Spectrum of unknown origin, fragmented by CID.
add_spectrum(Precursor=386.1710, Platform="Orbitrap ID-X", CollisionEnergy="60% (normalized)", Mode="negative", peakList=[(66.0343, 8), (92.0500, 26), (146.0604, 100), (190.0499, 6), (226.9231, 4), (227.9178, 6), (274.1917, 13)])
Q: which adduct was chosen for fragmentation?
[M+HCOO]-
Molecular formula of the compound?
C19H23N3O3
Deduced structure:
Cc1c(OCC(=O)N2CCN(c3ccccc3)CC2)c(=O)ccn1C
